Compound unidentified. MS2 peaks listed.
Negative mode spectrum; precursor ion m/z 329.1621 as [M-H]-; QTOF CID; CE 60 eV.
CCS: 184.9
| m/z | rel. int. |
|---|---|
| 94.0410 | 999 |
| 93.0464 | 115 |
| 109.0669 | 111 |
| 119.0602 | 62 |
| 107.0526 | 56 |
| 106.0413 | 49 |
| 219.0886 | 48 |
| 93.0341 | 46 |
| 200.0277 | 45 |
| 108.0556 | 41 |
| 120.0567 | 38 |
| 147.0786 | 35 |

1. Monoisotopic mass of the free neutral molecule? 330.1692
2. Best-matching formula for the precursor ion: C17H21N4O3-
3. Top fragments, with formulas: 119.0602 C7H7N2-, 109.0669 C7H9O-, 106.0413 C5H4N3-, 94.0410 C4H4N3-, 93.0464 C5H5N2-
4. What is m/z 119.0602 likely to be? C7H7N2-
5. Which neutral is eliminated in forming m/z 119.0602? C10H14N2O3
6. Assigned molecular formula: C17H22N4O3
7. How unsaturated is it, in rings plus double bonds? 9
8. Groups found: amide; furan; pyrimidine
9. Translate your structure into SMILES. CCc1cc(C)c(C(=O)NC2CCOCC2Nc2ccncn2)o1
